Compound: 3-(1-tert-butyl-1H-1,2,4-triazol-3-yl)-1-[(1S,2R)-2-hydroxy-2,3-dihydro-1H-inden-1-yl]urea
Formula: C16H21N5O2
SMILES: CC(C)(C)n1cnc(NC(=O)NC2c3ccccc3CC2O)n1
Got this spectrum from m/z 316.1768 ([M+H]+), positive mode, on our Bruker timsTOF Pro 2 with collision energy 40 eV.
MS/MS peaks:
• 111.0310 → 100 [C3H3N4O+]
• 133.0657 → 80 [C9H9O+]
• 128.0575 → 59 [C3H6N5O+]
• 85.0520 → 30 [C2H5N4+]
• 105.0706 → 19 [C8H9+]
• 115.0549 → 6 [C9H7+]
• 91.0552 → 4 [C7H7+]
• 79.0555 → 3 [C6H7+]
CCS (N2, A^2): 180.3
